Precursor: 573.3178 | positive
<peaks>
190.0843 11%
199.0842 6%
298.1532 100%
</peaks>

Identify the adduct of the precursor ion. [2M+Na]+. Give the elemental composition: C15H21N3O2. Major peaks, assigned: 298.1532 C15H21N3NaO2+; 199.0842 C10H12N2NaO+; 190.0843 C9H13NNaO2+. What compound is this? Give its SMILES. CC(CC(=O)N(C)c1ccccn1)N1CCCCC1=O. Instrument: Bruker timsTOF Pro 2. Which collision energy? 20/40/60 eV combined. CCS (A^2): 241.5.
